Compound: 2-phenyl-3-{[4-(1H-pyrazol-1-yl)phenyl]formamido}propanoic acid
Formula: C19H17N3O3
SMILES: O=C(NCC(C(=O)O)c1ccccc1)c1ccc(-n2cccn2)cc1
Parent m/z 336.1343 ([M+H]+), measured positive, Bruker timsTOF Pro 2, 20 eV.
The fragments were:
# +++ [> 30 %]
171.0558 [C10H7N2O+]
# ++ [5–30 %]
189.0666 290.1299 [C18H16N3O+] 318.1249 [C19H16N3O2+]
